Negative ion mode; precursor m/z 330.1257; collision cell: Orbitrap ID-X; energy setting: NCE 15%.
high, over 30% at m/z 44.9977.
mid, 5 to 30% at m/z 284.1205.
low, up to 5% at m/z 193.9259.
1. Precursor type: [M+HCOO]-
2. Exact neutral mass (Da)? 285.1277
3. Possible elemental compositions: C16H16FN3O (-0.9 ppm), C10H24ClN3O2S (-1.0 ppm), C19H15N3 (+3.2 ppm), C18H20ClN (-3.3 ppm), C9H13F2N9 (+4.6 ppm); 11 CHNOPSFCl formulas within 5 ppm
4. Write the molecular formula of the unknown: C16H16FN3O
5. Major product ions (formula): 284.1205 C16H15FN3O-
6. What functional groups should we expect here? amide, benzene ring, pyrimidine, aryl fluoride
7. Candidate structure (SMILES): Cc1cc(CNC(=O)C2CC2c2ccc(F)cc2)ncn1
